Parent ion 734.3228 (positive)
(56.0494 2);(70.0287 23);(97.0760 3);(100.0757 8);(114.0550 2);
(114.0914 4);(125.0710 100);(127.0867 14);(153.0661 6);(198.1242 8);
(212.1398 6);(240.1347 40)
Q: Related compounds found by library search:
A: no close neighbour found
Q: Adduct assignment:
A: [M+H]+
Q: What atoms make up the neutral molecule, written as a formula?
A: C40H49Cl2N5O4
Q: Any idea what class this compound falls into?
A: Phenylpropanoids and polyketides / Stilbenes
Q: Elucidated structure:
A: CCOc1cc(C(C)(C)C)ccc1C1=NC(C)(c2ccc(Cl)cc2)C(C)(c2ccc(Cl)cc2)N1C(=O)N1CCN(CC(=O)N2CCOCC2)CC1
Q: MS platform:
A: Orbitrap ID-X
Q: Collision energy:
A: merged NCE 20/30/45/60
